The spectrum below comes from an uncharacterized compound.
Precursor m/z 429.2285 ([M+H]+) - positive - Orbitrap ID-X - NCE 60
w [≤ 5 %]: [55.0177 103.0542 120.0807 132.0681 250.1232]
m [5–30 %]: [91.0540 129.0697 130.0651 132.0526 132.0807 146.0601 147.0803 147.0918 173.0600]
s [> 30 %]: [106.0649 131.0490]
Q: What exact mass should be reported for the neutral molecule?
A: 428.2212
Q: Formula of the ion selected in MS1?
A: C26H29N4O2+
Q: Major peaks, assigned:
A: 173.0600 C11H9O2+, 147.0918 C9H11N2+, 146.0601 C9H8NO+, 132.0807 C9H10N+, 131.0490 C9H7O+, 130.0651 C9H8N+, 106.0649 C7H8N+, 91.0540 C7H7+
Q: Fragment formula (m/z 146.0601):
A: C9H8NO+
Q: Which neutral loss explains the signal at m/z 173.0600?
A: C15H20N4
Q: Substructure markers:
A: 91.0540 = benzyl/tropylium
Q: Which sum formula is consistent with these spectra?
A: C26H28N4O2
Q: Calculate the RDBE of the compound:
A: 15
Q: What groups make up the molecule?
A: amide, primary amine, aniline nitrogen, benzene ring
Q: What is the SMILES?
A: Nc1ccccc1NC(=O)c1ccc(CCCC(=O)Nc2ccc(C3CC3N)cc2)cc1
Q: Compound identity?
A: CORIN
